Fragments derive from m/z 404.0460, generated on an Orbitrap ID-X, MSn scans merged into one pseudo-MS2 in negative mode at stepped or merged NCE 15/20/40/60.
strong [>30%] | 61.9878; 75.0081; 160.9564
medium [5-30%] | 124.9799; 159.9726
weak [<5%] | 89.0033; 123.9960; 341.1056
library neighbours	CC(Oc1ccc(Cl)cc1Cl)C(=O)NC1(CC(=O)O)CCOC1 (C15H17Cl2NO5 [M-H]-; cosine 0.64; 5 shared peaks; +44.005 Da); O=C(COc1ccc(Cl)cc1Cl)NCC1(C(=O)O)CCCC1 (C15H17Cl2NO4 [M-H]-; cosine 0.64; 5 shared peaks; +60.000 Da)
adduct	[M-H]-
neutral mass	405.0535
formula	C20H17Cl2NO4
fragments	160.9564 C6H3Cl2O-, 124.9799 C6H2ClO-, 89.0033 C6HO-
smiles	O=C(COc1ccc(Cl)cc1Cl)NCC(O)c1ccc(-c2ccco2)cc1
name	2-(2,4-dichlorophenoxy)-N-{2-[4-(furan-2-yl)phenyl]-2-hydroxyethyl}acetamide
